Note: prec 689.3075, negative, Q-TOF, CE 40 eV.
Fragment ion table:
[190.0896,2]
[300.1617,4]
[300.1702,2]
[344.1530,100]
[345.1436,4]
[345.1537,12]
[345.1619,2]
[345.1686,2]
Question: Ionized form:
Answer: [2M-H]-
Question: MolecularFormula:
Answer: C19H23NO5
Question: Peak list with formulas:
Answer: 344.1530 C19H22NO5-, 300.1617 C18H22NO3-
Question: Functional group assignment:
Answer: carboxylic acid; amide; benzene ring; pyrrolidine
Question: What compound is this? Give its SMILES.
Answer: O=C(c1ccccc1OCC1CC1)N1CC2COCCC2(C(=O)O)C1
Question: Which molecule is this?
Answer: (3aS,7aS)-2-[2-(cyclopropylmethoxy)benzoyl]-octahydropyrano[3,4-c]pyrrole-7a-carboxylic acid
